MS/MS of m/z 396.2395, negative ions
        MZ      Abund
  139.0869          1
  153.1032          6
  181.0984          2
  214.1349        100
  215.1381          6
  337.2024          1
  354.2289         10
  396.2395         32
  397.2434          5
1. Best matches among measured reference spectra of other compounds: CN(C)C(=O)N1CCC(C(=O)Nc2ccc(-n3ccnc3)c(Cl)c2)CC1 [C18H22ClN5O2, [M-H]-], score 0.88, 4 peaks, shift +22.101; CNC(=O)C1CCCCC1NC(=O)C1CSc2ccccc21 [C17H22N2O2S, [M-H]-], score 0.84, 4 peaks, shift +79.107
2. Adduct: [M-H]-
3. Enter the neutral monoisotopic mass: 397.2478
4. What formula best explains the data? C22H31N5O2
5. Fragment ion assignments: 354.2289 C20H28N5O-, 214.1349 C13H16N3-, 153.1032 C8H13N2O-
6. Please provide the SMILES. CC(=O)NC1CCCN(CC(=O)Nc2cc(C(C)(C)C)nn2-c2ccccc2)C1
7. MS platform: Bruker timsTOF Pro 2
8. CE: 40 eV
9. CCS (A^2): 209.7
